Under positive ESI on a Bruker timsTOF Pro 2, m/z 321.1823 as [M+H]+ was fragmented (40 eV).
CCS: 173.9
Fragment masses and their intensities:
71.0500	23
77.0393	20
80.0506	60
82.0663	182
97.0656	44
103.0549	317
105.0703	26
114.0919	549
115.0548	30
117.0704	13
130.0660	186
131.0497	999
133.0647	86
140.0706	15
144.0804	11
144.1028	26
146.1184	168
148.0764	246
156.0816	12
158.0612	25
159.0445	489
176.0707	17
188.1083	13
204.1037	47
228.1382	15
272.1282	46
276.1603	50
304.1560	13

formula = C17H24N2O4
smiles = NC(=O)c1ccccc1CCC(=O)N1CC(OC)CC1COC
name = 2-{3-[(2S,4S)-4-methoxy-2-(methoxymethyl)pyrrolidin-1-yl]-3-oxopropyl}benzamide
